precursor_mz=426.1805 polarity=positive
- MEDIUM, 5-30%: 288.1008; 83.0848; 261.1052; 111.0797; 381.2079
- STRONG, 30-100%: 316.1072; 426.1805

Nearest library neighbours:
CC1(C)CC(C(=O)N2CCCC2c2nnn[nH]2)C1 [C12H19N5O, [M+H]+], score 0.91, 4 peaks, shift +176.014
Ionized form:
[M+H]+
Which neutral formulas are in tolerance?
C21H24ClN7O (+0.3 ppm), C19H33Cl2NO5 (-0.8 ppm), C19H28F4NO3P (-2.5 ppm), C15H25F6N3O4 (-4.0 ppm); 70 CHNOPSFCl formulas within 5 ppm
Deduce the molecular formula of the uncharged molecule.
C21H24ClN7O
Which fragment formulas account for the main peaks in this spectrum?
316.1072 C14H15ClN7+
Going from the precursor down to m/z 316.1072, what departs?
C7H10O
Structure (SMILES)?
O=C(CC1CCCC1)N1CCN(c2ncnc3c2nnn3-c2ccc(Cl)cc2)CC1
Which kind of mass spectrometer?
Orbitrap ID-X
Collision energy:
NCE 20%
